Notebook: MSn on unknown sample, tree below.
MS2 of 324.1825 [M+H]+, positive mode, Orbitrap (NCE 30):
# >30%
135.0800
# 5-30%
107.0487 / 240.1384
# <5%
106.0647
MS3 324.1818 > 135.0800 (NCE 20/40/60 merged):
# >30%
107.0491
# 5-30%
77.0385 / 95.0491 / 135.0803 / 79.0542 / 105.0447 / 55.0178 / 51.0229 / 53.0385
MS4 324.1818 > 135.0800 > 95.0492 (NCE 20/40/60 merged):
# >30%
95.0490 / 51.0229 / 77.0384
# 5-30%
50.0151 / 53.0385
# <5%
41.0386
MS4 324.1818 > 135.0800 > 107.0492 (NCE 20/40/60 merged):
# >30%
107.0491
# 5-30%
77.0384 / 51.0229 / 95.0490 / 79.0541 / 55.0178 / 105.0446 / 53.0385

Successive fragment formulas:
C18H22N5O+ -(C9H11N5)-> C9H11O+ -(C3H4)-> C6H7O+
C18H22N5O+ -(C9H11N5)-> C9H11O+ -(C2H4)-> C7H7O+
FORMULA	C18H21N5O
SMILES	CCOc1ccc(CNc2ccc(CNc3ncn[nH]3)cc2)cc1
NAME	N-{4-[(4-ethoxybenzyl)amino]benzyl}-1H-1,2,4-triazol-5-amine
